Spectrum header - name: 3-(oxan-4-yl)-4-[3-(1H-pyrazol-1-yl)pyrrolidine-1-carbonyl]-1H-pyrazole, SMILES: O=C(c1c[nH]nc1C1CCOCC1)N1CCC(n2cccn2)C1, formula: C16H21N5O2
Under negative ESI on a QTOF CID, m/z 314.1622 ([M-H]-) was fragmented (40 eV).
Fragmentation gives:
#MZ, rel_int
314.1622, 100
284.1519, 88
246.1267, 41
216.1145, 51
147.0572, 15
133.0399, 17
121.0781, 8
67.0307, 20
CCS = 178.7
